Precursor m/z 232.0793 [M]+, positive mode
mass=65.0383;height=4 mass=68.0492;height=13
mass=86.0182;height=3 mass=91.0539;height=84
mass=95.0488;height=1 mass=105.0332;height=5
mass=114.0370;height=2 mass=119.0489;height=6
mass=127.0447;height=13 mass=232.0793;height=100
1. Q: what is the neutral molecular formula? C13H14NOS+
2. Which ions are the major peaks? 127.0447 C6H9NS+, 119.0489 C8H7O+, 91.0539 C7H7+
3. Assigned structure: Cc1sc[n+](CC(=O)c2ccccc2)c1C
4. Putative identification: Alagebrium
5. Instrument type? Orbitrap ID-X
6. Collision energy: NCE 20/45/60 merged
